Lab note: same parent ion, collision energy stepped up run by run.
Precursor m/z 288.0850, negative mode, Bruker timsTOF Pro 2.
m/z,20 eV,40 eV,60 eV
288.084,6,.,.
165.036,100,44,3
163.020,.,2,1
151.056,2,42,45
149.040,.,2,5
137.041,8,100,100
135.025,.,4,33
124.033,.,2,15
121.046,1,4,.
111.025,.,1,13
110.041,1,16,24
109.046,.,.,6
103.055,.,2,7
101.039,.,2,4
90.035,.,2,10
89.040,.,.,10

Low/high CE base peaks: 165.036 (C9H6FO2-) / 137.041 (C8H6FO-).
Which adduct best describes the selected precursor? [M-H]-
Annotated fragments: 165.036 C9H6FO2-, 151.056 C9H8FO-, 137.041 C8H6FO-, 135.025 C8H4FO-, 124.033 C7H5FO-, 111.025 C6H4FO-, 110.041 C6H5FN-
Candidate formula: C16H13F2NO2
Molecular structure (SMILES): O=C(Nc1cccc(F)c1)C1COc2ccc(F)cc2C1
